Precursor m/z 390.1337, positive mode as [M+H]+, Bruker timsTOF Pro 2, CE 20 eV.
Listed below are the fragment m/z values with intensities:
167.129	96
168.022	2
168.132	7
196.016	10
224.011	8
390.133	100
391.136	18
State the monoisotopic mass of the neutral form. 389.1255
Ion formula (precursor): C18H21ClN5O3+
For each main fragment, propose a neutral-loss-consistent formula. 224.011 C10H7ClNO3+; 196.016 C9H7ClNO2+; 167.129 C8H15N4+
Assignment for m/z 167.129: C8H15N4+
The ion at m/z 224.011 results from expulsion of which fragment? C8H14N4
Neutral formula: C18H20ClN5O3
Double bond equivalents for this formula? 11
Substructures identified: amide, lactam, benzene ring, piperidine, aryl chloride
Report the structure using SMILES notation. Cc1nc(C2CCCN(C(=O)CN3C(=O)COc4ccc(Cl)cc43)C2)n[nH]1
